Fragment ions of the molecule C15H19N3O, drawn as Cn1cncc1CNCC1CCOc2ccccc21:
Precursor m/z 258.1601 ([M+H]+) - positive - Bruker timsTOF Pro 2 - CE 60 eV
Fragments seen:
{"mzs": [77.0393,79.0545,83.0612,91.0551,95.0612,96.0687,103.0547,107.0500,115.0546,117.0701,119.0860,127.0550,128.0622,131.0496,132.0575,145.0648,147.0818], "intensities": [5.8,2.2,100.0,58.2,23.5,7.4,4.4,24.9,17.7,11.2,6.1,7.8,5.4,9.3,14.0,3.2,5.4], "ann": ["C6H5+","C6H7+","C4H7N2+","C7H7+","C5H7N2+","C5H8N2+","C8H7+","C7H7O+","C9H7+","C9H9+","C9H11+","C10H7+","C10H8+","C9H7O+","","C10H9O+","C10H11O+"]}
